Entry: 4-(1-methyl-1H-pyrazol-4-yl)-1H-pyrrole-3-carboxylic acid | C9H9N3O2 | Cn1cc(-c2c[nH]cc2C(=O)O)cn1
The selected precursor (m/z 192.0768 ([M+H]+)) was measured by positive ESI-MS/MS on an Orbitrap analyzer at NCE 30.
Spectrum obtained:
119.0603 31
133.0397 113
146.0713 60 C8H8N3+
159.0427 143 C8H5N3O+
174.0663 999 C9H8N3O+
192.0768 53 C9H10N3O2+
